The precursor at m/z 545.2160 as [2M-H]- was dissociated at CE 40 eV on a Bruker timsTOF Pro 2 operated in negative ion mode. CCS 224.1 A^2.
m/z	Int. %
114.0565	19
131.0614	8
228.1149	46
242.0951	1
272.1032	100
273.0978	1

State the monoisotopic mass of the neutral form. 273.1113. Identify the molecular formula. C14H15N3O3. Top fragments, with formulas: 272.1032 C14H14N3O3-; 228.1149 C13H14N3O-; 131.0614 C8H7N2-; 114.0565 C5H8NO2-. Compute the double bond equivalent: 9. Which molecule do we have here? 1-[2-(1H-indazol-1-yl)acetyl]pyrrolidine-3-carboxylic acid. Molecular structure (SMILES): O=C(O)C1CCN(C(=O)Cn2ncc3ccccc32)C1.
